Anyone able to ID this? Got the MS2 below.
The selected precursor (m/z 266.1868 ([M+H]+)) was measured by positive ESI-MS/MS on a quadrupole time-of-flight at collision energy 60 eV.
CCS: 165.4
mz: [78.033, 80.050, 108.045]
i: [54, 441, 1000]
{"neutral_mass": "265.1790", "precursor_ion": "C14H24N3O2+", "fragments": "108.045 C6H6NO+, 80.050 C5H6N+, 78.033 C5H4N+", "formula": "C14H23N3O2", "rdbe": "5", "groups": "amide, alcohol, tertiary amine, piperazine", "smiles": "C(C(O)CC)N1CCN(C(=O)c2cccn2C)CC1", "name": "1-[4-(1-methyl-1H-pyrrole-2-carbonyl)piperazin-1-yl]butan-2-ol"}
